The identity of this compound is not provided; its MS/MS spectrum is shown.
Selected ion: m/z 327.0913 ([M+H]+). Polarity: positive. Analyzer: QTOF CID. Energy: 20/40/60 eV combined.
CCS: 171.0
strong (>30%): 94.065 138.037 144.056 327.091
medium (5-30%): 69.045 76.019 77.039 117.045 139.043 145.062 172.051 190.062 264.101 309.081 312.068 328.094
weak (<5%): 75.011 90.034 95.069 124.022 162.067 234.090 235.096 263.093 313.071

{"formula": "C16H14N4O2S", "smiles": "CS(=O)c1ccccc1NC(=O)c1cc(-n2cccn2)ccn1"}
